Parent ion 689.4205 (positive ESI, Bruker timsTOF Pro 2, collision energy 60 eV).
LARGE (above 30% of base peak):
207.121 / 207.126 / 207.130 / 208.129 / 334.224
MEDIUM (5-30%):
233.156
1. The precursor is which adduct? [2M+Na]+
2. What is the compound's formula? C17H27N5O2
3. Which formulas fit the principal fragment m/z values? 207.126 C10H15N4O+
4. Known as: 2-[4-(6-methoxypyrazin-2-yl)piperazin-1-yl]-1-(3-methylpiperidin-1-yl)ethan-1-one
5. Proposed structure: COc1cncc(N2CCN(CC(=O)N3CCCC(C)C3)CC2)n1
